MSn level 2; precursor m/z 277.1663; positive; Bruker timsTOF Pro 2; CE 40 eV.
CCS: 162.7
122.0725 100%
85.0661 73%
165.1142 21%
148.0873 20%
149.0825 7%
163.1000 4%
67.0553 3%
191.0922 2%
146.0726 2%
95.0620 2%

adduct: [M+H]+
candidate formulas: C14H20N4O2 (+1.4 ppm), C9H21ClN8 (+4.5 ppm), C13H24O6 (+6.3 ppm); 8 CHNOPSFCl formulas within 10 ppm
formula: C14H20N4O2
smiles: O=C(C1CCCCO1)N1CCN(c2ncccn2)CC1
